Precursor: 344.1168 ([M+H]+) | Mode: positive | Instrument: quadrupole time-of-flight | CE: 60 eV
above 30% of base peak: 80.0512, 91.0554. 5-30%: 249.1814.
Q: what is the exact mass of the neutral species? 343.1090
Candidate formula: C15H21NO6S
Assigned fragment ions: 91.0554 C7H7+
Give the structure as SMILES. CC1(NC(=O)c2ccc(CS(C)(=O)=O)o2)CCCCC1C(=O)O
